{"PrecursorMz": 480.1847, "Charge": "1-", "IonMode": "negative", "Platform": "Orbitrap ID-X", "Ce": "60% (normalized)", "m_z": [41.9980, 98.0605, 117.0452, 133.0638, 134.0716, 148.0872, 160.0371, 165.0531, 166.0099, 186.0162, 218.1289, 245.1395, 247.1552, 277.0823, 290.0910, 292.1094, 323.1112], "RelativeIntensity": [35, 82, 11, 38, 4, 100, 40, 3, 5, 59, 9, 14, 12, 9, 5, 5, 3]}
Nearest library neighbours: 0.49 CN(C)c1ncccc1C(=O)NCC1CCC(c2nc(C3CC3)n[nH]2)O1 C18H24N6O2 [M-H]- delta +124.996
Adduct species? [M+HCOO]-
Give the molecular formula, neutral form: C21H24F3N5O2
Fragmentation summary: 247.1552 C13H19N4O-; 245.1395 C13H17N4O-; 218.1289 C12H16N3O-; 148.0872 C8H10N3-; 133.0638 C7H7N3-; 117.0452 C7H5N2-; 98.0605 C5H8NO-; 41.9980 CNO-
Putative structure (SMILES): Cn1c(CNC(=O)C2CCC2)nc2c1CN(C(=O)Nc1ccc(C(F)(F)F)cc1)CC2
